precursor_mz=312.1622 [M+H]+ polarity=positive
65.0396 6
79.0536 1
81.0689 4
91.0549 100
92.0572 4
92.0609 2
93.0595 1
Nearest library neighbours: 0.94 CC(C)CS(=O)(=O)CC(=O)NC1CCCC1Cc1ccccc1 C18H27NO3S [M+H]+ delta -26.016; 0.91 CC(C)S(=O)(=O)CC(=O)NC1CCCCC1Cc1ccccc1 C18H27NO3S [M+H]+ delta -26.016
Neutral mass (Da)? 311.1555
Formulas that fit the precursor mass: C9H19F6N5 (+1.5 ppm), C16H25NO3S (-1.9 ppm), C17H23F2NS (+9.6 ppm), C14H22FN5S (-9.9 ppm), C12H25NO8 (-9.9 ppm); 26 CHNOPSFCl formulas within 10 ppm
Anyone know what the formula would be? C16H25NO3S
Precursor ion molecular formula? C16H26NO3S+
What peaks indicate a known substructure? 91.0549 = benzyl/tropylium
Rings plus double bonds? 5
Give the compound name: N-{[1-(2-hydroxyethyl)cyclohexyl]methyl}-1-phenylmethanesulfonamide
SMILES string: O=S(=O)(Cc1ccccc1)NCC1(CCO)CCCCC1
Instrument: Bruker timsTOF Pro 2
Energy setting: 60 eV
Collision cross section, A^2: 168.0
